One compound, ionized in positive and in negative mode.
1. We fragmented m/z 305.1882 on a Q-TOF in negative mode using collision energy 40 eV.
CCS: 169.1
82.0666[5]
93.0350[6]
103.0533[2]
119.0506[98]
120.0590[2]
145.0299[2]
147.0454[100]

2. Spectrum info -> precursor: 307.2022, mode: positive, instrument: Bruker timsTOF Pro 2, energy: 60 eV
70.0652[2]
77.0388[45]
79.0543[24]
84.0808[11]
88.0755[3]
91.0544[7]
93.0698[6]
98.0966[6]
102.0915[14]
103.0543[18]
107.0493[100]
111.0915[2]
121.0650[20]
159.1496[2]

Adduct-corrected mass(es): 306.1955 from 305.1882 as [M-H]-, 306.1949 from 307.2022 as [M+H]+.
Q: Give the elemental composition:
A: C17H26N2O3
Q: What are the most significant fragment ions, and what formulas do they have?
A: from the [M-H]- precursor, 147.0454 C9H7O2-; 119.0506 C8H7O-; 93.0350 C6H5O-; 82.0666 C5H8N-
Q: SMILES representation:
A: CC1CN(C(=O)CCc2ccccc2O)CC(C)N1CCO
